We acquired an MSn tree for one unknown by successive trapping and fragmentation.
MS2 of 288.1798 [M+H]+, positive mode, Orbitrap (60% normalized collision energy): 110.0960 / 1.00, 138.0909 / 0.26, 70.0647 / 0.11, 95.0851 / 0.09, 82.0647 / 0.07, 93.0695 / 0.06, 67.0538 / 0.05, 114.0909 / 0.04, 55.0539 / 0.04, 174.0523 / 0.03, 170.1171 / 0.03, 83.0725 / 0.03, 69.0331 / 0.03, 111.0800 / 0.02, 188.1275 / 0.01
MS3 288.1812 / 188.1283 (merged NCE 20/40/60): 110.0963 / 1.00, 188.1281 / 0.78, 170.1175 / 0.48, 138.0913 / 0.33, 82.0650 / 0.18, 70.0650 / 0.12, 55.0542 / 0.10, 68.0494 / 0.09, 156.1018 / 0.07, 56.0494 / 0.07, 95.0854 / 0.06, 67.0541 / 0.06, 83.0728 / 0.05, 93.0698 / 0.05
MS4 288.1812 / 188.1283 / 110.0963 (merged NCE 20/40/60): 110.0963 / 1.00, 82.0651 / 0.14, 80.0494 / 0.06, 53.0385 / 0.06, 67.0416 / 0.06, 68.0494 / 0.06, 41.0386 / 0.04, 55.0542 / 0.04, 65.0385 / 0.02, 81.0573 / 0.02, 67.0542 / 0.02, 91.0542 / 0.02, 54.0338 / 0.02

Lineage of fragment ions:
C14H26NO5+, minus C5H8O2 gives C9H18NO3+, minus C2H6O3 gives C7H12N+
1. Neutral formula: C14H25NO5
2. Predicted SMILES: COC(=O)C(C)C(O)C1CCCN1C(=O)OC(C)(C)C
3. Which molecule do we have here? N-Boc-dolaproine-methyl
